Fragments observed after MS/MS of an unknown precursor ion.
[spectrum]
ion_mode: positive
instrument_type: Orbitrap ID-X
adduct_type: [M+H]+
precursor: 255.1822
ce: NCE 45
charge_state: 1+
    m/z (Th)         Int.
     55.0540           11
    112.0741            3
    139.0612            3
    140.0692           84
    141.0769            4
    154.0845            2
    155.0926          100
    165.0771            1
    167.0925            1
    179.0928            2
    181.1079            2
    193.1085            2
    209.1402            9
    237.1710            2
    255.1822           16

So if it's [M+H]+, the molecule itself is 255.1822 - 1.0073 = 254.1749 Da.
The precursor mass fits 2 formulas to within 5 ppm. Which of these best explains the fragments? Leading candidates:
C9H23FN4O3 -1.9 ppm, 5%
C12H22N4O2 +2.5 ppm, 98%
Of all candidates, C12H22N4O2 explains the product ions best (+2.5 ppm, RDBE 4).
Interpreting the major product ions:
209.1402 C10H17N4O+, loss of C2H6O
155.0926 C6H11N4O+, loss of C6H12O
141.0769 C5H9N4O+, loss of C7H14O
140.0692 C5H8N4O+, loss of C7H15O
55.0540 C4H7+, loss of C8H16N4O2
Cleaved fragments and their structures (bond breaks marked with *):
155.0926 *Nc1nc(NC)ncc1OC
55.0540 *CCCC
Identification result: Interferon receptor agonist (C12H22N4O2) with SMILES CCCCC(CO)Nc1nc(NC)ncc1OC.
